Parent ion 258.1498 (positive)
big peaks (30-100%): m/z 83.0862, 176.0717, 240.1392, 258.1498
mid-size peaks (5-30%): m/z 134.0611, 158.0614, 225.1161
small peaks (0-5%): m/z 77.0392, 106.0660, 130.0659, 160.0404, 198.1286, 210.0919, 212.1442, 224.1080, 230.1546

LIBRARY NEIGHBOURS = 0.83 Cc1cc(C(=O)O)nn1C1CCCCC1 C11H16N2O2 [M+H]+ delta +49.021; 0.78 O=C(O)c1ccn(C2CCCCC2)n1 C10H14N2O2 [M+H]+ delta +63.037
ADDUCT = [M+H-NH3]+
CANDIDATE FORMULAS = C13H23FN2O3 (-0.7 ppm), C16H22N2O2 (+3.4 ppm), C11H23ClN6 (+6.6 ppm), C9H19FN8O (+9.1 ppm), C11H20F2N6 (-9.8 ppm); 10 CHNOPSFCl formulas within 10 ppm
FORMULA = C16H22N2O2
FRAGMENTS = 240.1392 C16H18NO+; 176.0717 C10H10NO2+; 158.0614 C10H8NO+; 134.0611 C8H8NO+; 83.0862 C6H11+
SMILES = Cc1cccc(NC(=O)CC(C)(C)C2CC2)c1C(N)=O
INSTRUMENT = Bruker timsTOF Pro 2
COLLISION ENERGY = 20/40/60 eV combined
